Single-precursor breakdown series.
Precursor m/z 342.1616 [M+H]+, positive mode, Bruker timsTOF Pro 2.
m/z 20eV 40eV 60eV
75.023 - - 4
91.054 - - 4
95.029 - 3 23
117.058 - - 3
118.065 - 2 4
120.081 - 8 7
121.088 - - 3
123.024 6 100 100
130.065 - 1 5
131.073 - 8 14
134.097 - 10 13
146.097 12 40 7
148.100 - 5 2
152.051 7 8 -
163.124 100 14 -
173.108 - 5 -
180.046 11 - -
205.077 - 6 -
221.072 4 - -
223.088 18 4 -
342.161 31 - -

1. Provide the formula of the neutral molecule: C19H20FN3O2
2. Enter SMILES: CN1CCN(C(=O)CNC(=O)c2ccccc2F)Cc2ccccc21
